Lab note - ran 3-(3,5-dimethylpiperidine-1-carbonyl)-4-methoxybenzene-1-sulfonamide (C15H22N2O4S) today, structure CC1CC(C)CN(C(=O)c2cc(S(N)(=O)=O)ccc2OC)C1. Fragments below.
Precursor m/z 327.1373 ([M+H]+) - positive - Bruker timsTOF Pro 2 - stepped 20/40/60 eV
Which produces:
intense (above 30% of base peak):
214.017 [C8H8NO4S+]	327.137 [C15H23N2O4S+]
moderate (5-30%):
310.111 [C15H20NO4S+]	75.023 [C6H3+]	134.037 [C8H6O2+]	246.149 [C15H20NO2+]	216.015	214.123 [C14H16NO+]
faint (below 5%):
138.985 [C6H3O2S+]	133.029 [C8H5O2+]	108.045	107.037	77.039 [C6H5+]	156.012 [C6H6NO2S+]	109.029	78.046 [C6H6+]	172.076 [C11H10NO+]	198.994	154.980 [C6H3O3S+]	170.999
